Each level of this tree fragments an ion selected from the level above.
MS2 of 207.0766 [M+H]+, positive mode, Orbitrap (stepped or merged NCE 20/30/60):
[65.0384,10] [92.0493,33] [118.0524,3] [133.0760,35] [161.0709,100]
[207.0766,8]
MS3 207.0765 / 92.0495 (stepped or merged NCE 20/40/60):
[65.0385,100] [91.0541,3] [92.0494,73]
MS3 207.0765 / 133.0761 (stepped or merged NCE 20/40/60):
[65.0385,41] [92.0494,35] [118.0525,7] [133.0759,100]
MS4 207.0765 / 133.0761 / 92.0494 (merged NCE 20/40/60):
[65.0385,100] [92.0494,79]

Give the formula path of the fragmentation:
C10H11N2O3+, minus C2H2O3 gives C8H9N2+, minus C2H3N gives C6H6N+
Formula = C10H10N2O3
Smiles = Cn1c(=O)n(CC(=O)O)c2ccccc21
